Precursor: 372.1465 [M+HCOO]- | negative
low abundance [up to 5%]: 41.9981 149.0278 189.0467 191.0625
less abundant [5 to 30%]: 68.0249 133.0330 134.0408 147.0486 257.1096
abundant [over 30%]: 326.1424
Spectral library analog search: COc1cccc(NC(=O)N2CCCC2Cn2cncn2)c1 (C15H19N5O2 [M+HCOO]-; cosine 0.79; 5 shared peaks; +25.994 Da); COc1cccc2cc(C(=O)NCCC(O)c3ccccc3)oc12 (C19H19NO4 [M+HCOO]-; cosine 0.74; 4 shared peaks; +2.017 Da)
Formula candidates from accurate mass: C16H22FNO5 (+0.3 ppm), C13H27Cl2N3O2 (+0.8 ppm), C9H22FN7O3S (-1.8 ppm), C17H18FN5O (-3.8 ppm), C11H26ClN5O2S (-3.9 ppm); 19 CHNOPSFCl formulas within 5 ppm
Provide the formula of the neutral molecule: C17H18FN5O
Which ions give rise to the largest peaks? 326.1424 C17H17FN5O-, 257.1096 C15H14FN2O-, 134.0408 C8H5FN-, 133.0330 C8H4FN-, 68.0249 C2H2N3-
IHD? 11
Write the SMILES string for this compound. O=C(c1cc2cc(F)ccc2[nH]1)N1CCCC(Cn2ccnn2)C1
Instrument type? Orbitrap ID-X
Collision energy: stepped or merged NCE 15/20/60
